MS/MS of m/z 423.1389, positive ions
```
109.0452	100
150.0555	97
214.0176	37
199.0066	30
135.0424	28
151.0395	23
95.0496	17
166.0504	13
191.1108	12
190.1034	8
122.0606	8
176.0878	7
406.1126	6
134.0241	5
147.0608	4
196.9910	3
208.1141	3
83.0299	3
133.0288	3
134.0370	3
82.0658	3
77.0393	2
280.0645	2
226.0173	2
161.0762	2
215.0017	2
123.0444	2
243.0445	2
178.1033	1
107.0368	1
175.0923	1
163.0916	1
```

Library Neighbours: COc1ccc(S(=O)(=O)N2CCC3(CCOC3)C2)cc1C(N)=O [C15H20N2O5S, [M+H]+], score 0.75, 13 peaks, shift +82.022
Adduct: [M+H]+
Neutral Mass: 422.1312
Formula: C20H23FN2O5S
Smiles: c1(OC)ccc(S(=O)(=O)N2CCC(CO)(Cc3ccc(F)cc3)C2)cc1C(N)=O
Instrument: Bruker timsTOF Pro 2
Collision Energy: 40 eV
Ccs: 193.4
